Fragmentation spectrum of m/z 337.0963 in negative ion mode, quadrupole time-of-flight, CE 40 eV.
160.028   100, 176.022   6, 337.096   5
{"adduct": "[M-H]-", "neutral_mass": "338.1049", "candidate_formulas": "C10H11F5N8 (+2.6 ppm), C14H18N4O4S (-3.8 ppm), C7H15F5N8S (-7.3 ppm), C16H19ClF4O (-7.3 ppm); 79 CHNOPSFCl formulas within 10 ppm", "formula": "C14H18N4O4S", "fragments": "160.028 C8H4N2O2-", "rdbe": "8", "smiles": "CNCC1CCCN1S(=O)(=O)c1ccc2[nH]c(=O)[nH]c(=O)c2c1"}
